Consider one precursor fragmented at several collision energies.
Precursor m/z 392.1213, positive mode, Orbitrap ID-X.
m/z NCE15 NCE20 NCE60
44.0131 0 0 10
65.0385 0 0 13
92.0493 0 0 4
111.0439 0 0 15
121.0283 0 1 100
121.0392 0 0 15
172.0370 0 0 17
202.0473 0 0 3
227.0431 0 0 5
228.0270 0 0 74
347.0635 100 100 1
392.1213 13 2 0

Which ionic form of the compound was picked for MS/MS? [M+H]+. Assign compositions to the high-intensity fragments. 347.0635 C17H10F3N2O3+; 228.0270 C10H5F3NO2+; 172.0370 C8H5F3N+; 44.0131 CH2NO+. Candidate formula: C19H16F3N3O3. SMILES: CCNC(=O)c1ccc(NC(=O)c2cc3c(C(F)(F)F)cc(C)nc3o2)cc1.
